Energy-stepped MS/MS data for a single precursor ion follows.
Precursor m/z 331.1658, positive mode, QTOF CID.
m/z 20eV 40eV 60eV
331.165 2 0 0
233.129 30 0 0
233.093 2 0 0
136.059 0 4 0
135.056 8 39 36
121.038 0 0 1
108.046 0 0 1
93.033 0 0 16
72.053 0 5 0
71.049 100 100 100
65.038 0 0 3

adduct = [M+H]+
fragments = 233.129 C13H17N2O2+; 135.056 C7H7N2O+; 93.033 C6H5O+; 71.049 C4H7O+
formula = C18H22N2O4
smiles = CC(C)(C)CC(=O)Oc1ccc(-c2noc(C3CCCO3)n2)cc1
